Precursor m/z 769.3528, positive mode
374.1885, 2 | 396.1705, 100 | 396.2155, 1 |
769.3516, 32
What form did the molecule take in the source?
[2M+Na]+
Write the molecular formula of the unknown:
C20H24FN3O3
What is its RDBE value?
10
Instrument:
Bruker timsTOF Pro 2
Energy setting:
20 eV
CCS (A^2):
263.7
